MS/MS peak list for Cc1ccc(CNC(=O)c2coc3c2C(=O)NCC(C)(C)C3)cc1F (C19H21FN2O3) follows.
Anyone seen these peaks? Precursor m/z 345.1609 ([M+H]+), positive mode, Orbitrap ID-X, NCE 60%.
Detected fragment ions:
95.0491,5 = C6H7O+
103.0541,13 = C8H7+
105.0698,11 = C8H9+
123.0604,100 = C8H8F+
133.0648,8 = C9H9O+
146.0237,3 = C8H4NO2+
150.0186,3 = C7H4NO3+
161.0597,14 = C10H9O2+
164.0343,6 = C8H6NO3+
189.0547,4 = C11H9O3+
206.0813,27 = C11H12NO3+
